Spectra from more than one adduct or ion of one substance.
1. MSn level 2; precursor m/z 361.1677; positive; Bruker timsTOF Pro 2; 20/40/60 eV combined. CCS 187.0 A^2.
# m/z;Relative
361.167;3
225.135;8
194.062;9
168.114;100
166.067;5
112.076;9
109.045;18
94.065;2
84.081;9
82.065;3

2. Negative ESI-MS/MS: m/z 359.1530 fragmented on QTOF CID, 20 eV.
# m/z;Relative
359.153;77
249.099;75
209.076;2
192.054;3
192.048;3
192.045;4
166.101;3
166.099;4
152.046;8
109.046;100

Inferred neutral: 360.1604 from 361.1677 as [M+H]+, 360.1603 from 359.1530 as [M-H]-
Question: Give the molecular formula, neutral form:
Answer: C18H21FN4O3
Question: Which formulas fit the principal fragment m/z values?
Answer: from the [M+H]+ precursor, 194.062 C10H9FNO2+; 168.114 C8H14N3O+; 112.076 C6H10NO+; 109.045 C7H6F+; 84.081 C5H10N+
Question: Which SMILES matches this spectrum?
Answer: Cc1noc(C2CCN(C(=O)CNC(=O)Cc3cccc(F)c3)CC2)n1
